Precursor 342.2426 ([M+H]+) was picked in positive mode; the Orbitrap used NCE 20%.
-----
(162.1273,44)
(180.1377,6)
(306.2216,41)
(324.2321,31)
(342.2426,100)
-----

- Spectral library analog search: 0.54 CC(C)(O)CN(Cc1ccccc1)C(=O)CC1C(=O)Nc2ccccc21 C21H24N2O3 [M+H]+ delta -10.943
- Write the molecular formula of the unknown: C22H31NO2
- Molecular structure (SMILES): CCCC(NC(CCC)C(O)c1ccccc1)C(O)c1ccccc1
